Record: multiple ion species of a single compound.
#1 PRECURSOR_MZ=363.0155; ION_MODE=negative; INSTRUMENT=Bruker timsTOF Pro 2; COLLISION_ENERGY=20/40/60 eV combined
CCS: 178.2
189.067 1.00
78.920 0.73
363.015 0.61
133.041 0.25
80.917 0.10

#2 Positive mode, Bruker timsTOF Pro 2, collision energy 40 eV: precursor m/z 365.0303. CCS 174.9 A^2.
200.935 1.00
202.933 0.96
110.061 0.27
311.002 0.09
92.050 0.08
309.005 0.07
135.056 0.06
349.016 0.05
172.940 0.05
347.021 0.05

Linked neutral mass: 364.0228 from 363.0155 as [M-H]-; 364.0230 from 365.0303 as [M+H]+
Question: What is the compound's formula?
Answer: C16H14BrFN2O2
Question: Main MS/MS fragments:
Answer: from the [M-H]- precursor, 189.067 C10H9N2O2-; 78.920 Br-
Question: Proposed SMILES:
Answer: c1(F)ccc(C(=O)Nc2cccc(NC(=O)CC)c2)c(Br)c1
